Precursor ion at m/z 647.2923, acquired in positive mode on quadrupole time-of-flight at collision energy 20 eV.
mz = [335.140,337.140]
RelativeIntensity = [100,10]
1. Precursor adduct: [2M+Na]+
2. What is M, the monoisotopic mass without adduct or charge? 312.1508
3. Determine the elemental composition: C15H24N2O3S
4. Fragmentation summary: 335.140 C15H24N2NaO3S+
